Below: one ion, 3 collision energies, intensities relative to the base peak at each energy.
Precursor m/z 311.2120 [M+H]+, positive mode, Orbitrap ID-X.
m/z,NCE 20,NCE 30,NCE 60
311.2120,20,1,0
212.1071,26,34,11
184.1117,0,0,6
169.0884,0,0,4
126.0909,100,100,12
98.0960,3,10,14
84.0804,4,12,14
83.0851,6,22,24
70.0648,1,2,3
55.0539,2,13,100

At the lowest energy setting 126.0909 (C7H12NO+) is the base peak; at the highest, 55.0539 (C4H7+) is.
{"fragments": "212.1071 C14H14NO+; 126.0909 C7H12NO+; 98.0960 C6H12N+; 84.0804 C5H10N+; 83.0851 C6H11+; 55.0539 C4H7+", "formula": "C20H26N2O", "smiles": "CCn1cc(-c2ccc(C)cc2)cc1C(=O)N1CCCC(C)C1", "name": "1-[1-ETHYL-4-(4-METHYLPHENYL)-1H-PYRROLE-2-CARBONYL]-3-METHYLPIPERIDINE"}
